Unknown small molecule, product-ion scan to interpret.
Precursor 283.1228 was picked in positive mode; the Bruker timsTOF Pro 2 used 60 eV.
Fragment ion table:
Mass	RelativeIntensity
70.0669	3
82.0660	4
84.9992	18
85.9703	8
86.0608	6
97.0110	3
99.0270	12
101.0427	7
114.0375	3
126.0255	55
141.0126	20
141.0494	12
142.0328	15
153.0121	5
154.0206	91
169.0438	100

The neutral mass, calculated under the [M+H]+ assumption, is 283.1228 - 1.0073 = 282.1155 Da.
Mass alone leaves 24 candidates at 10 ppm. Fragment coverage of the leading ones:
C12H18N4O2S +1.7 ppm, 99%
C7H19ClN8S +4.7 ppm, 94%
C9H16F2N4O4 +5.5 ppm, 90%
Checked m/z 86.0608 again - fits C4H8NO+ under C12H18N4O2S, nothing fits under C7H19ClN8S.
Chosen: C12H18N4O2S. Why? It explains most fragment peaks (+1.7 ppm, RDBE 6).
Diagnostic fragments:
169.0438 C7H9N2OS+, loss of C5H10N2O
154.0206 C6H6N2OS+, loss of C6H13N2O
141.0494 C6H9N2S+, loss of C6H10N2O2
141.0126 C5H5N2OS+, loss of C7H14N2O
126.0255 C5H6N2S+, loss of C7H13N2O2
Give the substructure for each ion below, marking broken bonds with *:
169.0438 *C(=O)Nc1nc(CC)c(C)s1
141.0494 *Nc1nc(CC)c(C)s1
141.0126 *C(=O)Nc1nc(*)c(C)s1
Confirmed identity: N1-(4-ethyl-5-methyl-1,3-thiazol-2-yl)-3-methylazetidine-1,3-dicarboxamide, C12H18N4O2S, CCc1nc(NC(=O)N2CC(C)(C(N)=O)C2)sc1C
